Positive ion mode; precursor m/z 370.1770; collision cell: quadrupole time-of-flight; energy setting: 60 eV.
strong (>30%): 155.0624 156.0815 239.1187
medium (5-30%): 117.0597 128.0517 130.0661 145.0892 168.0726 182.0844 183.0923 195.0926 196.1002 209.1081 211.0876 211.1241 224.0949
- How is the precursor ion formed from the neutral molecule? [M+H]+
- Formula: C20H23N3O4
- Resolved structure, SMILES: CCc1ccc(-n2nc(C(=O)N3CCOC(C(=O)O)C3)c3c2CCC3)cc1
